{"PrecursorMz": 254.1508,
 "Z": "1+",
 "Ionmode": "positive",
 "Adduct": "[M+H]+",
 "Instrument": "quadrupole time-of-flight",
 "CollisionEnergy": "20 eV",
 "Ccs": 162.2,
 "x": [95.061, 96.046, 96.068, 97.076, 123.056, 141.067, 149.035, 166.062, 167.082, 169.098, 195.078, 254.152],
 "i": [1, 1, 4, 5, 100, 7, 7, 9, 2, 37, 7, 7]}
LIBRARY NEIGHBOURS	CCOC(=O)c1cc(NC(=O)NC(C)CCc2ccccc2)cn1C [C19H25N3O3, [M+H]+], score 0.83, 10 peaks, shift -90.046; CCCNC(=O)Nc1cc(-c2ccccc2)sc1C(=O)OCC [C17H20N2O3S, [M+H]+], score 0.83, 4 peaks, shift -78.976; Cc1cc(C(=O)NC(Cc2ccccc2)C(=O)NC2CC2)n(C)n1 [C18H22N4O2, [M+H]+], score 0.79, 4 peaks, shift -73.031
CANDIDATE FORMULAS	C12H19N3O3 (+3.5 ppm), C10H16FN7 (-6.3 ppm), C12H19F4N (-7.3 ppm), C9H23N3O3S (-9.8 ppm); 9 CHNOPSFCl formulas within 10 ppm
FORMULA	C12H19N3O3
SMILES	CCOC(=O)c1cc(NC(=O)NC(C)C)cn1C
NAME	ethyl 1-methyl-4-{[(propan-2-yl)carbamoyl]amino}-1H-pyrrole-2-carboxylate
